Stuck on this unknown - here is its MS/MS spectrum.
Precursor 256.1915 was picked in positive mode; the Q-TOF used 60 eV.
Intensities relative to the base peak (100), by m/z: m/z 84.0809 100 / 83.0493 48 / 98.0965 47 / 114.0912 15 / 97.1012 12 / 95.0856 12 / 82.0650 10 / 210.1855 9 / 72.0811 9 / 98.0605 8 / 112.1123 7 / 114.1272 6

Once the [M+H]+ adduct is accounted for, M = 256.1915 - 1.0073 = 255.1842 Da.
Within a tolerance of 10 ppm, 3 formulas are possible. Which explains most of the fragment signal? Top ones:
C14H25NO3 +3.1 ppm, 100%
C12H22FN5 -6.7 ppm, 80%
C7H22FN7O2 +9.1 ppm, 9%
Highest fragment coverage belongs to C14H25NO3, which deviates by +3.1 ppm and has RDBE 3.
Fragment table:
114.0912 C6H12NO+, loss of C8H14O2
98.0965 C6H12N+, loss of C8H14O3
97.1012 C7H13+, loss of C7H13NO3
95.0856 C7H11+, loss of C7H15NO3
84.0809 C5H10N+, loss of C9H16O3; tetrahydropyridinium (piperidine type)
83.0493 C5H7O+, loss of C9H19NO2
82.0650 C5H8N+, loss of C9H18O3
Our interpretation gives 5-(2,3-dimethylpiperidin-1-yl)-3,3-dimethyl-5-oxopentanoic acid (C14H25NO3): CC1CCCN(C(=O)CC(C)(C)CC(=O)O)C1C
